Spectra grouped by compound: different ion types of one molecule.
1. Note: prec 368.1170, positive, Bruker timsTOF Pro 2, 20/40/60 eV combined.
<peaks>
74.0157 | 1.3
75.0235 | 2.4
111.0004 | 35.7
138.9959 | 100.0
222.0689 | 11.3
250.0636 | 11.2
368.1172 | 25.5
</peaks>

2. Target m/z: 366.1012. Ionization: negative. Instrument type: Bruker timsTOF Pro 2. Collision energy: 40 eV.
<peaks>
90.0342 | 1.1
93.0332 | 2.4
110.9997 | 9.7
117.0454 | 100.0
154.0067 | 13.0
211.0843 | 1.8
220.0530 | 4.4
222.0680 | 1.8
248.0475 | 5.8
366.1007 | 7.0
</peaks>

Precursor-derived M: 367.1097 from 368.1170 as [M+H]+; 367.1085 from 366.1012 as [M-H]-.
{"formula": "C20H18ClN3O2", "fragments": "from the [M+H]+ precursor, 250.0636 C13H13ClNO2+, 222.0689 C12H13ClNO+, 138.9959 C7H4ClO+, 111.0004 C6H4Cl+", "smiles": "N#Cc1ccc(NC(=O)C2CCN(C(=O)c3ccc(Cl)cc3)CC2)cc1", "name": "1-(4-chlorobenzoyl)-N-(4-cyanophenyl)piperidine-4-carboxamide"}
